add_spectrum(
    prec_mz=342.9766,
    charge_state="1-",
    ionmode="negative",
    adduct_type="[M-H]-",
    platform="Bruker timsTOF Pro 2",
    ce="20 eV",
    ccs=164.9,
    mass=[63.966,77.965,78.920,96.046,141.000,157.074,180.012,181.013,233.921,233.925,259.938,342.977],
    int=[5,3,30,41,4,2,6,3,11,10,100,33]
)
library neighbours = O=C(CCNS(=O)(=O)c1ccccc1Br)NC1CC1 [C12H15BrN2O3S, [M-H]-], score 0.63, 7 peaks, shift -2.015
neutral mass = 343.9830
formula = C12H13BrN2O3S
name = 3-(2-bromobenzenesulfonamido)-N-(prop-2-yn-1-yl)propanamide
smiles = C#CCNC(=O)CCNS(=O)(=O)c1ccccc1Br
